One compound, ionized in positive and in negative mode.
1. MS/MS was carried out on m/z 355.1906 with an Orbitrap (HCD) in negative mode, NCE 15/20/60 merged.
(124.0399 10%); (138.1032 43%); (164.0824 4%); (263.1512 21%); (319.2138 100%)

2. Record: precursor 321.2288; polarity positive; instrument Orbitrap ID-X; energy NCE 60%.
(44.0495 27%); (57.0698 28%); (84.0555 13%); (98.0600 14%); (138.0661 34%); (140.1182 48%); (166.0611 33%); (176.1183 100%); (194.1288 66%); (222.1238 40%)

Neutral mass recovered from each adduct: 320.2212 from 355.1906 as [M+Cl]-; 320.2215 from 321.2288 as [M+H]+.
Give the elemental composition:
C17H28N4O2
MS2 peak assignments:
from the [M+Cl]- precursor, 319.2138 C17H27N4O2-, 263.1512 C13H19N4O2-, 164.0824 C8H10N3O-, 138.1032 C7H12N3-, 124.0399 C6H6NO2-
Structure, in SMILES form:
CN1CC(C(=O)Nc2cc(C(C)(C)C)nn2C(C)(C)C)CC1=O
